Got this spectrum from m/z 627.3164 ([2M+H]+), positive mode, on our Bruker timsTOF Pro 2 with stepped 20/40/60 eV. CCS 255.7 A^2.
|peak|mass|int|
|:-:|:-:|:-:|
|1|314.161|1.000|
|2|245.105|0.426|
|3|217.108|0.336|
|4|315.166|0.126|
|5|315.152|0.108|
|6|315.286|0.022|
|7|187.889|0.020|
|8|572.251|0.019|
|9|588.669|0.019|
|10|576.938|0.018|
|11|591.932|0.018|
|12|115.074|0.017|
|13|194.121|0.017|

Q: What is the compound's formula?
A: C16H19N5O2
Q: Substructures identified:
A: amide; lactam; pyridine; pyrazole
Q: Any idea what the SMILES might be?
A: Cc1nn(C)c2ncc(NC(=O)C3CC(=O)N(C4CC4)C3)cc12
